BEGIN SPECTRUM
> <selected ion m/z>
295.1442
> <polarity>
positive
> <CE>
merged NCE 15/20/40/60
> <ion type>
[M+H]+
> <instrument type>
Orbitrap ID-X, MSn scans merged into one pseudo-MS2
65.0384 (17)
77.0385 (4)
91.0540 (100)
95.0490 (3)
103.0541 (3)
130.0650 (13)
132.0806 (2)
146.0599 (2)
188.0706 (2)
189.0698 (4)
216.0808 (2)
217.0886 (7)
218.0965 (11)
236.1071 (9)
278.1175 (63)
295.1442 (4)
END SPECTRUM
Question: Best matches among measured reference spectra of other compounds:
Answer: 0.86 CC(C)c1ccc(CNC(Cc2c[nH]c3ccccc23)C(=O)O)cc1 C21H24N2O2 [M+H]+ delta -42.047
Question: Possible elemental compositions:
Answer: C18H18N2O2 (+0.3 ppm), C8H16F2N8O2 (+1.7 ppm), C15H22ClF3 (+2.4 ppm), C12H24Cl2N4 (-3.0 ppm); 13 CHNOPSFCl formulas within 5 ppm
Question: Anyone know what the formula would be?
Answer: C18H18N2O2
Question: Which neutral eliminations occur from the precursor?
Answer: H3N (ammonia) to 278.1175
Question: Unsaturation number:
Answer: 11
Question: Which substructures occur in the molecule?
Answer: ester, primary amine, benzene ring, indole
Question: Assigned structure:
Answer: [nH]1cc(CC(N)C(=O)OCc2ccccc2)c2ccccc12
Question: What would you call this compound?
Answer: L-Tryptophan benzyl ester
